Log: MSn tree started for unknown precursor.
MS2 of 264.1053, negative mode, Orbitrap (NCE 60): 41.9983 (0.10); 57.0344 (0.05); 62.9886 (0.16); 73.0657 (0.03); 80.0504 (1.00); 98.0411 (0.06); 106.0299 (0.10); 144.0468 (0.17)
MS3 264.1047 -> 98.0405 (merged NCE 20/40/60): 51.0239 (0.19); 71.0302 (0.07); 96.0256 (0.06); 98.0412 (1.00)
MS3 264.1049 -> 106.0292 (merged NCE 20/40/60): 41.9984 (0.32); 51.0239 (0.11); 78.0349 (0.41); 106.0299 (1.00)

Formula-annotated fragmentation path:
C11H16F2NO4- -(C6H11FO4)-> C5H5FN-
C11H16F2NO4- -(C5H12F2O3)-> C6H4NO-
Adduct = [M-H]-
Formula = C11H17F2NO4
Smiles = CC(C)(C)OC(=O)N1CCC(F)(F)C(C(=O)O)C1
